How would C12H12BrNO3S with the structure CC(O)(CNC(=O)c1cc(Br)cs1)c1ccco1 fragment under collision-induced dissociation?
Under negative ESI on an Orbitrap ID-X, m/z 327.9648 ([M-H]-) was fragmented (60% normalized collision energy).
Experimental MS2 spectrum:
41.998 : 85 <CNO->
70.029 : 6 <C3H4NO->
78.918 : 92 <Br->
84.045 : 2 <C4H6NO->
98.024 : 5 <C4H4NO2->
160.906 : 100
